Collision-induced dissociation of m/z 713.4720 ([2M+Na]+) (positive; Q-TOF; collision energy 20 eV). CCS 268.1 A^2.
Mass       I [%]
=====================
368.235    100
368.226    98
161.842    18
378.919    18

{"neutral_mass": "345.2416", "formula": "C20H31N3O2", "precursor_ion": "C40H62N6NaO4+", "rdbe": "7"}
